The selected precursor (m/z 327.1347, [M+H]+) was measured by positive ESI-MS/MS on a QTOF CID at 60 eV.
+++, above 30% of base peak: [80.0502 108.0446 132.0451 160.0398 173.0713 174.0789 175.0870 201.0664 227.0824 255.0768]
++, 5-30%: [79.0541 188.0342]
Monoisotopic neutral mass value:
326.1267
State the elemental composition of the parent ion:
C18H19N2O4+
Formula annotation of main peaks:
255.0768 C14H11N2O3+; 227.0824 C13H11N2O2+; 201.0664 C11H9N2O2+; 175.0870 C10H11N2O+; 174.0789 C10H10N2O+; 173.0713 C10H9N2O+; 132.0451 C8H6NO+; 108.0446 C6H6NO+
State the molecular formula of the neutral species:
C18H18N2O4
RDB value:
11
Which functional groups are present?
carboxylic acid, amide, benzene ring
Elucidated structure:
O=C(O)C1CC=CCC1C(=O)Nc1ccc2oc(C3CC3)nc2c1
